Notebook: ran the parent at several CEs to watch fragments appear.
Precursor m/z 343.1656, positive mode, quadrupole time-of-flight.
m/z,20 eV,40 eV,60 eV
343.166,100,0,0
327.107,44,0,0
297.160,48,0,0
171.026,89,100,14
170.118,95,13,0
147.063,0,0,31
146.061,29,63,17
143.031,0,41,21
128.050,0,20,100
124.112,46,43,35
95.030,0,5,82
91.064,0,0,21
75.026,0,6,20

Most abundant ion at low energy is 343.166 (C19H23N2O4+); at high energy it is 128.050 (C9H6N+).
1. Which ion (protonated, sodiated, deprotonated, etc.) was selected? [M+H]+
2. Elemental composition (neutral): C19H22N2O4
3. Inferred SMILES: c1ccc2c(c1)C(C(=O)N1C(C(=O)O)CC3CCCCC31)CC(=O)N2
